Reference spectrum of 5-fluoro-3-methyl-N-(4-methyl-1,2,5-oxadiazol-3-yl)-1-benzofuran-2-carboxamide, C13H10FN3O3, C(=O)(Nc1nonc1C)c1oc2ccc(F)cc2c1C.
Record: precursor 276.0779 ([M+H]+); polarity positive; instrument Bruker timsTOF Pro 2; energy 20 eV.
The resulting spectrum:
177.0354 100 C10H6FO2+
276.0788 13 C13H11FN3O3+
151.0560 13 C9H8FO+
246.0808 11
219.0573 8
126.0303 6 C4H4N3O2+
123.0611 3 C8H8F+
176.0514 2 C10H7FNO+
